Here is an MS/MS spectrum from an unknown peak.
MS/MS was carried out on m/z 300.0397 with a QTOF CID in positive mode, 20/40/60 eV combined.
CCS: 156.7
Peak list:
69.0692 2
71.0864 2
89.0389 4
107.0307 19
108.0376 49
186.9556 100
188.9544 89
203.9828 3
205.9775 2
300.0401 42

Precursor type [M+H-H2O]+; M(neutral) = 300.0397 + 17.0033 = 317.0430 Da.
Elemental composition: C13H17BrFNO2, +1.0 ppm, RDBE 5.
Annotated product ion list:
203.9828 C7H8BrFN+, loss of C6H8O
186.9556 C7H5BrF+, loss of C6H11NO
108.0376 C7H5F+, loss of C6H11BrNO
107.0307 C7H4F+, loss of C6H12BrNO
89.0389 C7H5+, loss of C6H11BrFNO
Give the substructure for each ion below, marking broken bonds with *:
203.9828 *NCc1cc(F)ccc1Br
186.9556 *Cc1cc(F)ccc1Br
108.0376 *Cc1cc(F)ccc1*
107.0307 *Cc1cc(F)ccc1*
Solution: N-[(2-bromo-5-fluorophenyl)methyl]-3-hydroxy-4-methylpentanamide (C13H17BrFNO2), SMILES Fc1ccc(Br)c(CNC(=O)CC(O)C(C)C)c1.
